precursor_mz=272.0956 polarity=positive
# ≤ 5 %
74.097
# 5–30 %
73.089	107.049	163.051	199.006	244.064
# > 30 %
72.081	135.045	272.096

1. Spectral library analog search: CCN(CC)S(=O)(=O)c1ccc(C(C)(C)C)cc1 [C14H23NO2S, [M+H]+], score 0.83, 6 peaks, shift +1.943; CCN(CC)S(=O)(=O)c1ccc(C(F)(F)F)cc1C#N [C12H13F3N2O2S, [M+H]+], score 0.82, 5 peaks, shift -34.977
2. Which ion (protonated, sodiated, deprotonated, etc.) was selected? [M+H]+
3. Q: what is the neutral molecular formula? C12H17NO4S
4. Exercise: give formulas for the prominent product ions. 199.006 C8H7O4S+, 135.045 C8H7O2+, 72.081 C4H10N+
5. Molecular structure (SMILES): CCN(CC)S(=O)(=O)c1cc(C(=O)O)ccc1C
6. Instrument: Bruker timsTOF Pro 2
7. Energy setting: 20 eV
8. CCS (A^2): 155.6
